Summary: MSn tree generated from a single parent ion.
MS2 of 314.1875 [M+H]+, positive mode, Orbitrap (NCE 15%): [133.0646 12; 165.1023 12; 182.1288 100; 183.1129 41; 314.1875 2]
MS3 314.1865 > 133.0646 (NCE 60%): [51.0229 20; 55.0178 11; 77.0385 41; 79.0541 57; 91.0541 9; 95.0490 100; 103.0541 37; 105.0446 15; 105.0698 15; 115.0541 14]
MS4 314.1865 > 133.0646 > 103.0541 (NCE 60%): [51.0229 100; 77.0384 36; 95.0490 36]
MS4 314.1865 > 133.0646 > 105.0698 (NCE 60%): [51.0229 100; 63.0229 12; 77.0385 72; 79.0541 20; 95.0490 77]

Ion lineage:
C18H24N3O2+ -(C9H15N3O)-> C9H9O+ -(CH2O)-> C8H7+
C18H24N3O2+ -(C9H15N3O)-> C9H9O+ -(CO)-> C8H9+
1. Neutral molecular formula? C18H23N3O2
2. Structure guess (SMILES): CCC(CC)n1ccc(C(=O)NC2c3ccccc3CC2O)n1
